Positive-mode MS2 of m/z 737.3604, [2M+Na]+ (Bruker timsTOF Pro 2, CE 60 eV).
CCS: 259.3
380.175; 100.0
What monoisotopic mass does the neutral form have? 357.1853. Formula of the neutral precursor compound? C20H24FN3O2. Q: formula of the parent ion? C40H48F2N6NaO4+. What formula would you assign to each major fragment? 380.175 C20H24FN3NaO2+. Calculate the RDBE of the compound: 10.
